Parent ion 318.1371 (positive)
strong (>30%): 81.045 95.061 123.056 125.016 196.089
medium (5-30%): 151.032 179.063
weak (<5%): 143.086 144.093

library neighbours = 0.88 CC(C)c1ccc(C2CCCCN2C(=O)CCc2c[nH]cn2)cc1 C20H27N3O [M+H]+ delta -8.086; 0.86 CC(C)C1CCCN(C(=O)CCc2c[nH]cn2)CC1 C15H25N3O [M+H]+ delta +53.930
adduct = [M+H]+
formula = C17H20ClN3O
diagnostic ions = 125.016 = chlorobenzyl
groups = amide, benzene ring, pyrrolidine, imidazole, aryl chloride
smiles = O=C(CCc1c[nH]cn1)N1CCCC1Cc1ccccc1Cl
instrument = Bruker timsTOF Pro 2
collision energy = 40 eV
ccs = 172.8
